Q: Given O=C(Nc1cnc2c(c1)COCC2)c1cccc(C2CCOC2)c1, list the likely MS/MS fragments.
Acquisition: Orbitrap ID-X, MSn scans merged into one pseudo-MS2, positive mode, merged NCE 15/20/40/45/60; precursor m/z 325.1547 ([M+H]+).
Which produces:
91.054;15 "C7H7+"
119.049;16 "C8H7O+"
122.060;11 "C7H8NO+"
129.070;6 "C10H9+"
131.085;8 "C10H11+"
145.064;11 "C10H9O+"
147.055;5 "C8H7N2O+"
147.080;4 "C10H11O+"
152.070;10
157.065;7 "C11H9O+"
175.075;36 "C11H11O2+"
325.155;100 "C19H21N2O3+"
